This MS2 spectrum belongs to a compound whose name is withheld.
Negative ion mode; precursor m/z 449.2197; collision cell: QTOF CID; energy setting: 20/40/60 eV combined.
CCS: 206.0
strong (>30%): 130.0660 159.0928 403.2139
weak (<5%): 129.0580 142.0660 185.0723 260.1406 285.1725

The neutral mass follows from [M+HCOO]- as 449.2197 - 44.9982 = 404.2215 Da.
Elemental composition C24H28N4O2 (+0.7 ppm, RDBE 13), picked from 78 formulas within 10 ppm.
Reading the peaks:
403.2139 C24H27N4O2-, loss of formic acid from the adduct (CH2O2)
159.0928 C10H11N2-, loss of C15H18N2O4
142.0660 C10H8N-, loss of C15H21N3O4
130.0660 C9H8N-, loss of C16H21N3O4
Structural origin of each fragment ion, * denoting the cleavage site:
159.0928 *NCCc1cc2ccccc2[nH]1
142.0660 *CCc1cc2ccccc2[nH]1
130.0660 *Cc1cc2ccccc2[nH]1
Solution: 3-[2-(1H-indol-2-yl)ethyl]-1-[1-(2-phenylacetyl)piperidin-3-yl]urea (C24H28N4O2), SMILES O=C(NCCc1cc2ccccc2[nH]1)NC1CCCN(C(=O)Cc2ccccc2)C1.
Why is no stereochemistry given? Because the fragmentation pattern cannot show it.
